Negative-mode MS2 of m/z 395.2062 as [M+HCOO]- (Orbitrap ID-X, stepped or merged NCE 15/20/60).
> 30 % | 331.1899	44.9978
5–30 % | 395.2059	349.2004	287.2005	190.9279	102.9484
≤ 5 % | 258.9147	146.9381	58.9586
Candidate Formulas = C13H27FN6O4 (+0.6 ppm), C14H31N4O4P (-0.8 ppm), C24H30S (+3.4 ppm), C20H30O5 (-3.8 ppm); 12 CHNOPSFCl formulas within 5 ppm
Formula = C20H30O5
Np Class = Terpenoids / Diterpenoids / Labdane diterpenoids
Name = Andrographolide
Smiles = C1(=C)CCC2C(C)(CO)C(O)CCC2(C)C1CC=C1C(=O)OCC1O
Main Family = Acanthaceae
